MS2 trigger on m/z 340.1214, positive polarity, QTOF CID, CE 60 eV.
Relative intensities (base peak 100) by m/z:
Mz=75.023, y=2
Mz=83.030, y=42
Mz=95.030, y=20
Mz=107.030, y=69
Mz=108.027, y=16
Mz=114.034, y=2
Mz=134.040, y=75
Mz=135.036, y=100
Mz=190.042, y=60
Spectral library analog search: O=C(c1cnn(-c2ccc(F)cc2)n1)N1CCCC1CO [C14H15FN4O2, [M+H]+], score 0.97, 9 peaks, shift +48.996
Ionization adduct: [M+H]+
Write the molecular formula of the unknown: C17H14FN5O2
Proper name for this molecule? 2-(4-fluorophenyl)-4-{3-methyl-1H,2H,3H-pyrido[2,3-b][1,4]oxazine-1-carbonyl}-2H-1,2,3-triazole
Proposed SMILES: C1(C)CN(C(=O)c2cnn(-c3ccc(F)cc3)n2)c2cccnc2O1
